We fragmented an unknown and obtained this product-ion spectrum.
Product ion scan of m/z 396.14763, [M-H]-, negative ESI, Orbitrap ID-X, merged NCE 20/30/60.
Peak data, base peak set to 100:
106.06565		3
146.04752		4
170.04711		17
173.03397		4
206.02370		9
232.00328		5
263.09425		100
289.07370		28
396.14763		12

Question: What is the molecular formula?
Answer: C22H24ClN3O2
Question: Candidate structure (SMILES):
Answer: Cc1cccc(NC(=O)CCc2nc3cc(Cl)ccc3n(CC(C)C)c2=O)c1
